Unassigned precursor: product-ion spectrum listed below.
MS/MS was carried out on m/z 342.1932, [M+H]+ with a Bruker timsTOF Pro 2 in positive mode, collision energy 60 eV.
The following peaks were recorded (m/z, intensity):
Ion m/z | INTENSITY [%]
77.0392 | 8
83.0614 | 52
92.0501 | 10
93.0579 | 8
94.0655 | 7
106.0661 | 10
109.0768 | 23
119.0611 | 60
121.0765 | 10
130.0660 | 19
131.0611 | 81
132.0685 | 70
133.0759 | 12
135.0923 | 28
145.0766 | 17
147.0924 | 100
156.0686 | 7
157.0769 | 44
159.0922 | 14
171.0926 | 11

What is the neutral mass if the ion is [M+H]+? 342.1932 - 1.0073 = 341.1859 Da.
32 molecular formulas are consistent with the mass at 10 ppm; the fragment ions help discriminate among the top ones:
C18H23N5O2 +2.2 ppm, 100%
C13H21F2N9 -8.4 ppm, 100%
C23H23N3 -9.6 ppm, 100%
Fragment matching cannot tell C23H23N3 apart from C18H23N5O2; the correct formula is C18H23N5O2 (+2.2 ppm, RDBE 10).
Fragment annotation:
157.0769 C10H9N2+, loss of C8H15N3O2
147.0924 C9H11N2+, loss of C9H13N3O2
135.0923 C8H11N2+, loss of C10H13N3O2
132.0685 C8H8N2+, loss of C10H16N3O2
131.0611 C8H7N2+, loss of C10H17N3O2
119.0611 C7H7N2+, loss of C11H17N3O2
83.0614 C4H7N2+, loss of C14H17N3O2
Substructures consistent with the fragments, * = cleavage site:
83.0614 *n1cc(C)cn1
The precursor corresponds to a C18H23N5O2 species with structure Cc1cnn(CCNCC(=O)N2c3ccccc3NC(=O)CC2C)c1.
